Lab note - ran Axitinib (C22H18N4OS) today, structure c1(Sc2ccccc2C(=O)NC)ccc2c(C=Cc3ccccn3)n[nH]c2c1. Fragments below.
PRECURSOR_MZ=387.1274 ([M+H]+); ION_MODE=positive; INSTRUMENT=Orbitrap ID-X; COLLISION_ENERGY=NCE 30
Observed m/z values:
strong: 356.085
medium: 328.079
weak: 88.039 / 104.049 / 166.032 / 221.042 / 300.084
